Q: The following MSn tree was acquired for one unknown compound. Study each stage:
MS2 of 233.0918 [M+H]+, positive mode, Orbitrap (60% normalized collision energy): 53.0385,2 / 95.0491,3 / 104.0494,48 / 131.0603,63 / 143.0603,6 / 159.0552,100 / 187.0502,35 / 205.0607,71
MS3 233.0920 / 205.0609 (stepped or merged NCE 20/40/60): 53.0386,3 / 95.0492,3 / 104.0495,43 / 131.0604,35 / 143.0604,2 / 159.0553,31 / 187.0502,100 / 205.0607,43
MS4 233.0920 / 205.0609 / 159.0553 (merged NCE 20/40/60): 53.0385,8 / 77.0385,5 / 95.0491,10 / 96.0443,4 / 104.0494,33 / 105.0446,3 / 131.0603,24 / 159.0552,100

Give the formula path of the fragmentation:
C12H13N2O3+, minus C2H4 gives C10H9N2O3+, minus CH2O2 gives C9H7N2O+
Formula: C12H12N2O3
Class: Diazanaphthalenes / Naphthyridines
Smiles: CCn1cc(C(=O)O)c(=O)c2ccc(C)nc21
Name: nalidixic acid
Reported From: Phaseolus vulgaris
